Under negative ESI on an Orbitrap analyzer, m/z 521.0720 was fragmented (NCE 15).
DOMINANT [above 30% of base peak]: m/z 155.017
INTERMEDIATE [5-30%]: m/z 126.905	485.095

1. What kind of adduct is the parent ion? [M+Cl]-
2. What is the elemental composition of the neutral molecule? C24H23ClN2O5S
3. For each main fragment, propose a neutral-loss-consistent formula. 485.095 C24H22ClN2O5S-; 155.017 C7H7O2S-
4. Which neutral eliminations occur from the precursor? ClH (hydrogen chloride) to 485.095
5. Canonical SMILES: c1cc(NC(=O)CN(Cc2ccc(Cl)cc2)S(=O)(=O)c2ccc(C)cc2)cc2c1OCCO2
